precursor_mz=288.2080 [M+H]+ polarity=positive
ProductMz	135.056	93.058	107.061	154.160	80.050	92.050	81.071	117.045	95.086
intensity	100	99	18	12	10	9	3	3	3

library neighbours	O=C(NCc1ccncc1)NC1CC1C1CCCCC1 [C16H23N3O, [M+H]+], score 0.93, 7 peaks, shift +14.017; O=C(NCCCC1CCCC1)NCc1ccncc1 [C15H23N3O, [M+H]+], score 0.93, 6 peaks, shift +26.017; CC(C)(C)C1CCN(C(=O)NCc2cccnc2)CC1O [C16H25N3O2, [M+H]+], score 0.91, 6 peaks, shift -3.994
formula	C17H25N3O
fragments	135.056 C7H7N2O+, 107.061 C6H7N2+, 93.058 C6H7N+
smiles	C(=O)(NCc1ccncc1)N1CCC2(CCCCC2)CC1
name	N-[(pyridin-4-yl)methyl]-3-azaspiro[5.5]undecane-3-carboxamide
instrument	Bruker timsTOF Pro 2
collision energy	60 eV
